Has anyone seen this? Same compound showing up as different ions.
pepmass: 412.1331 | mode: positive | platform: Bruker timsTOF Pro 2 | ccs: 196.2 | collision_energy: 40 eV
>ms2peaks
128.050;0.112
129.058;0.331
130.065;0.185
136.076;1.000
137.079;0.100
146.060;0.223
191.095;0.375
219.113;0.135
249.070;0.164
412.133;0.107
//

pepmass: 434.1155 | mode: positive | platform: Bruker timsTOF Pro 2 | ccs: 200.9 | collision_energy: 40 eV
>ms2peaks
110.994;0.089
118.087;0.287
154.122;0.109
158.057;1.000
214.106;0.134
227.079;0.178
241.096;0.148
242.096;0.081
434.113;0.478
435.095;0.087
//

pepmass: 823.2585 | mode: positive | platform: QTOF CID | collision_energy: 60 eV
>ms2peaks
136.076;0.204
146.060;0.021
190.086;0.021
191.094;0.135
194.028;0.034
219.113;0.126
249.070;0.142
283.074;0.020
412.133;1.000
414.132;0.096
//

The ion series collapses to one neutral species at 411.1258 from 412.1331 as [M+H]+, 411.1263 from 434.1155 as [M+Na]+, 411.1256 from 823.2585 as [2M+H]+.
Question: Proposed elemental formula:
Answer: C21H21N3O4S
Question: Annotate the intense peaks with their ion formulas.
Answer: from the [M+Na]+ precursor, 241.096 C12H14N2NaO2+, 227.079 C11H12N2NaO2+, 158.057 C8H9NNaO+
Question: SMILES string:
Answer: COc1ccccc1N1CCC(N(C)S(=O)(=O)c2cccc3cnccc23)C1=O
Question: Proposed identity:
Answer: N-[1-(2-methoxyphenyl)-2-oxopyrrolidin-3-yl]-N-methylisoquinoline-5-sulfonamide
